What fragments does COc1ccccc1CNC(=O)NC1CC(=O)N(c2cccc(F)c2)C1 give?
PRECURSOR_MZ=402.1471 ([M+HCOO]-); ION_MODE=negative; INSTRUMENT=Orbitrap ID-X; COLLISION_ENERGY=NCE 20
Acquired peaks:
m_z = np.array([44.9976,147.0556,176.0508,179.0817,356.1406])
int = np.array([1.000,0.022,0.299,0.046,0.306])
ion = ["","","","C9H11N2O2-","C19H19FN3O3-"]
